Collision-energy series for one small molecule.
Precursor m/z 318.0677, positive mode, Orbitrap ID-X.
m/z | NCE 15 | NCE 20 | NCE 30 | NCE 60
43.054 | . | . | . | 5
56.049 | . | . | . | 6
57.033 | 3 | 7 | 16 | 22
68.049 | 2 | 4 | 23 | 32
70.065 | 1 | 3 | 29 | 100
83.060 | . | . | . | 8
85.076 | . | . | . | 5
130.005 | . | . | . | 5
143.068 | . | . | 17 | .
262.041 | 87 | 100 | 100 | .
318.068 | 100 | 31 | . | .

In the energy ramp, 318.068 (C12H17ClN3O3S+) starts as the base peak and 70.065 (C4H8N+) ends as it.
Question: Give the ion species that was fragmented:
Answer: [M+H]+
Question: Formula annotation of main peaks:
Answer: 262.041 C9H13ClN3O2S+; 70.065 C4H8N+; 68.049 C4H6N+; 57.033 C3H5O+
Question: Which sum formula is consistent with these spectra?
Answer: C12H16ClN3O3S
Question: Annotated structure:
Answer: CCC(=O)N1CCC(NS(=O)(=O)c2cncc(Cl)c2)C1
